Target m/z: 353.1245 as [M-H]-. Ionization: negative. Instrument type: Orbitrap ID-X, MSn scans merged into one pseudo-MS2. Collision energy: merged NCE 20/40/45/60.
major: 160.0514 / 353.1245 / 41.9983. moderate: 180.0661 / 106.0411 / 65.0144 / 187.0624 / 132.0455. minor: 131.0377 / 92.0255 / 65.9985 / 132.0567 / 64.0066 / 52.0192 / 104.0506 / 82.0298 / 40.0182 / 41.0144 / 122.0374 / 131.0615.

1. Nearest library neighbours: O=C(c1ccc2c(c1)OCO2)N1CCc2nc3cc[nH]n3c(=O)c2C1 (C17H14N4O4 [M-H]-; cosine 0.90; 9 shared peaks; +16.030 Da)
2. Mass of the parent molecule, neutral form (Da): 354.1328
3. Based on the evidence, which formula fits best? C18H18N4O4
4. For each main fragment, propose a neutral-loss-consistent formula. 187.0624 C9H7N4O-; 180.0661 C9H10NO3-; 160.0514 C8H6N3O-; 106.0411 C5H4N3-; 41.9983 CNO-
5. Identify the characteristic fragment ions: 41.9983 = cyanate
6. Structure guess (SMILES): COc1cc(OC)cc(C(=O)N2CCc3nc4cc[nH]n4c(=O)c3C2)c1
